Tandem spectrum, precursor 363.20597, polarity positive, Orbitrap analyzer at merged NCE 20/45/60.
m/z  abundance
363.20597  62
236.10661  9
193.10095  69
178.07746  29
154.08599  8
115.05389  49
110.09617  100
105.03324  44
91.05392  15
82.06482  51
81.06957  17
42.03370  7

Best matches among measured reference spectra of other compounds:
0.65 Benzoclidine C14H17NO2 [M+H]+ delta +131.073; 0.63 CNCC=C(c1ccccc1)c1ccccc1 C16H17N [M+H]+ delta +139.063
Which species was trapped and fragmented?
[M+H]+
Best-fit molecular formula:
C23H26N2O2
Major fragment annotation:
236.10661 C16H14NO+; 193.10095 C15H13+; 178.07746 C14H10+; 115.05389 C9H7+; 110.09617 C7H12N+; 91.05392 C7H7+; 82.06482 C5H8N+; 81.06957 C6H9+
Which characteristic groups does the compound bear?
tertiary amine; carbamate; benzene ring; piperidine
Identified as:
Solifenacin
2D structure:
N12CCC(CC1)C(OC(=O)N1CCc3ccccc3C1c1ccccc1)C2
